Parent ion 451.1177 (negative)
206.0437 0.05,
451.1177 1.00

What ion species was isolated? [M-H]-
Formula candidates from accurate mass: C23H21ClN4O4 (-0.3 ppm), C13H19ClF2N10O4 (+0.5 ppm), C14H27Cl2FN4O7 (+2.0 ppm), C18H29ClF4O2S2 (+3.6 ppm), C15H28Cl2F2N4O3S (+5.0 ppm); 157 CHNOPSFCl formulas within 5 ppm
Which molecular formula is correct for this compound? C23H21ClN4O4
Q: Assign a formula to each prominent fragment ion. 206.0437 C8H6N4O3-
Best-matching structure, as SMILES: c1cccc(CCNC(=O)c2cn(C)c3c(=O)n(-c4ccc(Cl)cc4)c(=O)[nH]c23)c1OC
MS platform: Orbitrap ID-X
Energy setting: NCE 20%
